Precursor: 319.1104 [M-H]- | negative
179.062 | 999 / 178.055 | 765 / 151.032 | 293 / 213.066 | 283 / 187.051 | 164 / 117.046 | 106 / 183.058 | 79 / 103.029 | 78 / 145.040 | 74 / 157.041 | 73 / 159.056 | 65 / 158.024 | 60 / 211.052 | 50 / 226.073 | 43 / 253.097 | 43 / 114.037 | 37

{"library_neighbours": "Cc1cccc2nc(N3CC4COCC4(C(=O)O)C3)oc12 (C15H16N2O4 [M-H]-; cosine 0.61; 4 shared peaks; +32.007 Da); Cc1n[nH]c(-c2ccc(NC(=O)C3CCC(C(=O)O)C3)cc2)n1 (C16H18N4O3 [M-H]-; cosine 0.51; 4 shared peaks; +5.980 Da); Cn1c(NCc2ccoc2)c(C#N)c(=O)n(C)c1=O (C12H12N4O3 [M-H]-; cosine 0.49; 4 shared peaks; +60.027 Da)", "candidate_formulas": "C16H17FN2O4 (+1.4 ppm), C17H13FN6 (-2.8 ppm), C7H16F4N8S (+6.9 ppm), C11H20N4O5S (+7.0 ppm), C12H13FN8O2 (+9.8 ppm); 58 CHNOPSFCl formulas within 10 ppm", "formula": "C16H17FN2O4", "fragments": "213.066 C12H9N2O2-, 187.051 C10H7N2O2-, 179.062 C9H8FN2O-, 178.055 C9H7FN2O-, 151.032 C7H4FN2O-, 145.040 C8H5N2O-, 117.046 C7H5N2-, 103.029 C6H3N2-", "smiles": "O=C1CCc2cc(NC(=O)C3CCC(C(=O)O)C3)c(F)cc2N1", "instrument": "Bruker timsTOF Pro 2", "collision_energy": "60 eV", "ccs": "180.0"}
